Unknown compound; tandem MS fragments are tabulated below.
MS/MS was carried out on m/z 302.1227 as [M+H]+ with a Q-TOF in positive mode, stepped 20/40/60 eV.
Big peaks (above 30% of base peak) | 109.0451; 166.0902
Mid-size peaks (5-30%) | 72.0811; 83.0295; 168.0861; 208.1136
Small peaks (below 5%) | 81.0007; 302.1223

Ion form [M+H]+; neutral M computed as 302.1227 - 1.0073 = 301.1154.
Accurate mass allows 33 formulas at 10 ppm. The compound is C14H20FNO3S (+2.1 ppm, 5 rings plus double bonds).
Subformula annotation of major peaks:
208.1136 C12H15FNO+, loss of C2H6O2S
166.0902 C6H16NO2S+, loss of C8H5FO
109.0451 C7H6F+, loss of C7H15NO3S; fluorobenzyl
81.0007 CH5O2S+, loss of C13H16FNO
72.0811 C4H10N+, loss of C10H11FO3S
Parts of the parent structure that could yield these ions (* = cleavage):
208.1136 *CC(C)N(C)C(=O)Cc1ccccc1F
166.0902 *N(C)C(C)CS(=O)(=O)CC
109.0451 *Cc1ccccc1F
72.0811 *CC(C)N(*)C
Matched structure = N-[1-(ethanesulfonyl)propan-2-yl]-2-(2-fluorophenyl)-N-methylacetamide, C14H20FNO3S, CCS(=O)(=O)CC(C)N(C)C(=O)Cc1ccccc1F
